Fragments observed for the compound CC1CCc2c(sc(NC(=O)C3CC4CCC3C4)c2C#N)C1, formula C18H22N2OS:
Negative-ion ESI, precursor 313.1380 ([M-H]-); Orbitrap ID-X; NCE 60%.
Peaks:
148.0089 : 129 | 149.0167 : 288 | 164.0526 : 253 | 176.0033 : 105 | 190.0556 : 999 | 271.0889 : 220 | 313.1362 : 234
